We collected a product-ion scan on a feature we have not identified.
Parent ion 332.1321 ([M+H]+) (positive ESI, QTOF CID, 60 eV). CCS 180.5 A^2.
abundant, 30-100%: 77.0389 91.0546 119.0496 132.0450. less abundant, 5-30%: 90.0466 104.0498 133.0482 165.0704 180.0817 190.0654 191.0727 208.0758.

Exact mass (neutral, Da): 331.1242. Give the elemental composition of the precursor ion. C18H22NO3S+. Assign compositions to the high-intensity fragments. 132.0450 C8H6NO+; 119.0496 C8H7O+; 104.0498 C7H6N+; 91.0546 C7H7+; 77.0389 C6H5+. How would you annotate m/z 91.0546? C7H7+. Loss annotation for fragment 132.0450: C10H16O2S. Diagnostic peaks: 91.0546 = benzyl/tropylium; 77.0389 = phenyl. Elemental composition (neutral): C18H21NO3S. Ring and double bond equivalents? 9. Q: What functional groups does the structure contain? amide, methoxy, benzene ring. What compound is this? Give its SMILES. COCCS(=O)Cc1cccc(NC(=O)c2cccc(C)c2)c1. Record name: N-{3-[(2-methoxyethanesulfinyl)methyl]phenyl}-3-methylbenzamide.
